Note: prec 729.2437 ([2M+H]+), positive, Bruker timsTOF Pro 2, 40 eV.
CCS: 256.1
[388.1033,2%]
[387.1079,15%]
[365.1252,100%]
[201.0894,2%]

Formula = C19H16N4O4
